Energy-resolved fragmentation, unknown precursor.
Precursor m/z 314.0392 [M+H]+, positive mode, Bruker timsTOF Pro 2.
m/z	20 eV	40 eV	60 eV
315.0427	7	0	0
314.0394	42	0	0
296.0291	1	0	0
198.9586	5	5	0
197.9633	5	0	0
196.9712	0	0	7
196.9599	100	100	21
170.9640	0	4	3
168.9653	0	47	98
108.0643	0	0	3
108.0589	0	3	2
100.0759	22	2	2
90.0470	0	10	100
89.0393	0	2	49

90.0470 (C7H6+) becomes the base peak at high energy, while 196.9599 (C8H6BrO+) holds that role at low energy.
Formula	C13H16BrNO3
Smiles	Cc1ccc(Br)c(C(=O)N2CC(O)CC2CO)c1
